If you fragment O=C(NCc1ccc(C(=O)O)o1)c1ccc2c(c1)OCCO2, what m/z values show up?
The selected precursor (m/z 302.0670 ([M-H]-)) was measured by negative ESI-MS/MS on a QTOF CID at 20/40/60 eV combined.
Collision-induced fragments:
258.076 999
243.053 94
232.061 76
230.045 231
215.022 524
202.050 252
186.056 84
178.051 514
CCS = 194.7
